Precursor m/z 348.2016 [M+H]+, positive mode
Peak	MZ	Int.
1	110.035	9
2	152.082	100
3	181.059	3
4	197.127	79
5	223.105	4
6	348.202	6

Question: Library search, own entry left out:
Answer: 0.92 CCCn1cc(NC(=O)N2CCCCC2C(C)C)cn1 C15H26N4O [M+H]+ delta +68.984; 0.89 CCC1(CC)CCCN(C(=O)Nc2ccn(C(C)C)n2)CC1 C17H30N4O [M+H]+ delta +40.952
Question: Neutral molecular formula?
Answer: C15H24F3N5O
Question: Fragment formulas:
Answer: 223.105 C9H14F3N2O+; 197.127 C8H16F3N2+; 152.082 C7H10N3O+; 110.035 C4H4N3O+
Question: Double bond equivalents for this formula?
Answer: 5
Question: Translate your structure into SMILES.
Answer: CC1CN(CC(F)(F)F)CCN(C(=O)Nc2cnn(C(C)C)c2)C1
Question: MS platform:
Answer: Bruker timsTOF Pro 2
Question: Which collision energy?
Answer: 20 eV
Question: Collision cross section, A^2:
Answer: 179.4
